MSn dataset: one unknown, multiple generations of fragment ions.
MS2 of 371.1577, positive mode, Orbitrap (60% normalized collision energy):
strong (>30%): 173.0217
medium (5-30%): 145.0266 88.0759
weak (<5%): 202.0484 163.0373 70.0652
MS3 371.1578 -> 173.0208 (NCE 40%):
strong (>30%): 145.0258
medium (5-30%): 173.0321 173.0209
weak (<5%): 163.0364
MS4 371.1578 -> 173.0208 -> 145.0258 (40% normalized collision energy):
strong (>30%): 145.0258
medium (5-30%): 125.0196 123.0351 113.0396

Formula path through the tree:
C18H22F3N2O3+ -(C10H18N2O2)-> C8H4F3O+ -(CO)-> C7H4F3+
1. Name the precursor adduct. [M+H]+
2. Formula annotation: C18H21F3N2O3
3. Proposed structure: O=C(c1cccc(C(F)(F)F)c1)N1CCC(C(=O)N2CCOCC2)CC1
